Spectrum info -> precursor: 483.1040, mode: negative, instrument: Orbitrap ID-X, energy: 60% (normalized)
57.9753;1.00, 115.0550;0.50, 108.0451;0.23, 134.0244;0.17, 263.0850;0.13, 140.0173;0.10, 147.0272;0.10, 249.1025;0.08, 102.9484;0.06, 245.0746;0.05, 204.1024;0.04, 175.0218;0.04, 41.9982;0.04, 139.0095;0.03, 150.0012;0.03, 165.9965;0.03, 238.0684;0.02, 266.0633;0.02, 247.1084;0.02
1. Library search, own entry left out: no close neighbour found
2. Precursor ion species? [M-H]-
3. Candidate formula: C24H24N2O5S2
4. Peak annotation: 263.0850 C13H15N2O2S-; 245.0746 C13H13N2OS-; 147.0272 C9H7S-; 140.0173 C6H6NOS-; 134.0244 C7H4NO2-; 115.0550 C9H7-; 108.0451 C6H6NO-; 57.9753 CNS-
5. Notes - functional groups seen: carboxylic acid, amide, lactam, phenol, thioether, benzene ring
6. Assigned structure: Cc1ccc(C=C2SC(=S)N(CCCCCC(=O)Nc3ccc(C(=O)O)c(O)c3)C2=O)cc1
